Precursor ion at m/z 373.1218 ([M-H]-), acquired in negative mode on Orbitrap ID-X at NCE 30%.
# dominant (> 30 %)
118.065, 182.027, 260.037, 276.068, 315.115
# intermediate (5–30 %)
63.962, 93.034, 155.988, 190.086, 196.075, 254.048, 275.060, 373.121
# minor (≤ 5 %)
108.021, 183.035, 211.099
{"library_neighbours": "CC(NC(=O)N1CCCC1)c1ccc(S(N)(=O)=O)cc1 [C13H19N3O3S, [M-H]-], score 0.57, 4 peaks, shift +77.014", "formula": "C19H22N2O4S", "precursor_ion": "C19H21N2O4S-", "fragments": "315.115 C17H19N2O2S-, 182.027 C8H8NO2S-, 118.065 C8H8N-", "groups": "amide; sulfonamide; benzene ring", "smiles": "CC(NS(=O)(=O)c1ccc(OCC(=O)NC2CC2)cc1)c1ccccc1"}
